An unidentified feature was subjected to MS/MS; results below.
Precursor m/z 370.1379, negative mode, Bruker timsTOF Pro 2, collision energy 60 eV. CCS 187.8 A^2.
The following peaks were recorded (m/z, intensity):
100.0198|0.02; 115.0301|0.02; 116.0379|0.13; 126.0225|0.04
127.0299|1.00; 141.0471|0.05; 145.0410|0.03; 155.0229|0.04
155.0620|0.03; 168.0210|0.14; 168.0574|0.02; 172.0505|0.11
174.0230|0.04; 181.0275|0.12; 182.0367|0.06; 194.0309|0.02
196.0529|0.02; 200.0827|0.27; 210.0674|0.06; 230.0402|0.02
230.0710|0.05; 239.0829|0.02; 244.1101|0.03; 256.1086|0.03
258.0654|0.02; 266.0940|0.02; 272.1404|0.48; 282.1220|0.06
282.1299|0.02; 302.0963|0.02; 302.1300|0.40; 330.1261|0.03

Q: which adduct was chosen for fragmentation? [M-H]-. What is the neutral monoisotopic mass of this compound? 371.1457. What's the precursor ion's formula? C17H19F3N3O3-. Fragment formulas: 302.1300 C16H17FN3O2-, 272.1404 C15H18N3O2-, 127.0299 C8H3N2-. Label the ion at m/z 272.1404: C15H18N3O2-. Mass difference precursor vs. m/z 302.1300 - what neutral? CH2F2O. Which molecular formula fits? C17H20F3N3O3. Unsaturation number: 8. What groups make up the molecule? amide, benzene ring, imidazole, trifluoromethyl. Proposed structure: CCN(CC1CCOC1)C(=O)c1ccc2c(c1)[nH]c(=O)n2CC(F)(F)F.
